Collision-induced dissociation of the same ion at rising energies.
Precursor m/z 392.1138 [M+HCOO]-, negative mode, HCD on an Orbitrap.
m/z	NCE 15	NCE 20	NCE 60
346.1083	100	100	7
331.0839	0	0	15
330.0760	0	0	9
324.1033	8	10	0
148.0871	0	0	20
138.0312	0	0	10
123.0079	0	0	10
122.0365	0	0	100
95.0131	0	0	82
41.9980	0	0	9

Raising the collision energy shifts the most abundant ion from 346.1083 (C21H16NO4-) to 122.0365 (C7H6O2-).
FORMULA: C21H17NO4
SMILES: c1ccc2oc3cc(NC(=O)c4cc(OC)cc(OC)c4)ccc3c2c1
NAME: N-dibenzofuran-3-yl-3,5-dimethoxybenzamide
